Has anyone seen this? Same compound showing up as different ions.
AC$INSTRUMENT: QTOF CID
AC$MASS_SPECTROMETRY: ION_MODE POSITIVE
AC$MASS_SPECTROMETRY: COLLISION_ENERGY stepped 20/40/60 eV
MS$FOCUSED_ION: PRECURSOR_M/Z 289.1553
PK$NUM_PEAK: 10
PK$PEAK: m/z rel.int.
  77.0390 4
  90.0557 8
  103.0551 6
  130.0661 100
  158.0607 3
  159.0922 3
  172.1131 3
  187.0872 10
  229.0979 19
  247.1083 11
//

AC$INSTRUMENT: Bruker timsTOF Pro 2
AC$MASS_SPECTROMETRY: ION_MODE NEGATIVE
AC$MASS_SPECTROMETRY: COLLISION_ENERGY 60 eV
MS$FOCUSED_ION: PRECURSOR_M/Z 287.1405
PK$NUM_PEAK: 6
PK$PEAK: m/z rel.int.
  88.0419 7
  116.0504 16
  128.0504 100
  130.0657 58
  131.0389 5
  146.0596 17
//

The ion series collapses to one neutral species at 288.1480 from 289.1553 as [M+H]+; 288.1478 from 287.1405 as [M-H]-.
FORMULA	C16H20N2O3
FRAGMENTS	from the [M-H]- precursor, 130.0657 C9H8N-; 128.0504 C9H6N-; 116.0504 C8H6N-; 88.0419 C3H6NO2-
SMILES	CC(C)OC(=O)CCNC(=O)Cc1c[nH]c2ccccc12
